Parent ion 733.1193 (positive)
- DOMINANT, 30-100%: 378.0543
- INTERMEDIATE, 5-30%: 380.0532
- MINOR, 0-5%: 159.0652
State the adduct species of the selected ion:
[2M+Na]+
Chemical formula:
C16H18ClNO4S
Give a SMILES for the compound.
c1(OCC)ccccc1NS(=O)(=O)c1cc(Cl)ccc1OCC
Which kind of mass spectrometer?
Bruker timsTOF Pro 2
CE:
20/40/60 eV combined
CCS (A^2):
253.7
